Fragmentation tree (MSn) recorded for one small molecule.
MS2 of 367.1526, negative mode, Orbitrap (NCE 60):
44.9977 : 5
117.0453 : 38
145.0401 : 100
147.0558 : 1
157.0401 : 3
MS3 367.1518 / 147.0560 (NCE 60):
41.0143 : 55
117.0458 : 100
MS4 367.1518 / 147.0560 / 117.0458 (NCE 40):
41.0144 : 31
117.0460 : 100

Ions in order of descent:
C18H19N6O3-, minus C10H12N4O2 gives C8H7N2O-, minus CH2O gives C7H5N2-
Anyone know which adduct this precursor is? [M-H]-
Assigned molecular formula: C18H20N6O3
Which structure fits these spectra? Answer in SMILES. O=C(C(O)C(O)c1nc2ccccc2[nH]1)N1CCN(c2ncccn2)CC1
